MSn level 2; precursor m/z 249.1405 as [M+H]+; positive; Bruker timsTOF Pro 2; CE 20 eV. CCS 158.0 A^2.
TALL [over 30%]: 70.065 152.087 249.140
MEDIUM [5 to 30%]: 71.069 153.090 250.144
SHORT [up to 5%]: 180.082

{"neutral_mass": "248.1325", "candidate_formulas": "C11H18F2N2O2 (-1.7 ppm), C14H17FN2O (+3.0 ppm), C12H22FO2P (-3.7 ppm), C14H20N2S (-6.0 ppm), C9H17F5N2 (+8.2 ppm); 9 CHNOPSFCl formulas within 10 ppm", "formula": "C14H17FN2O", "fragments": "180.082 C10H11FNO+; 152.087 C9H11FN+; 70.065 C4H8N+", "rdbe": "7", "smiles": "O=C(C1CCCN1)N1CCc2cccc(F)c2C1"}
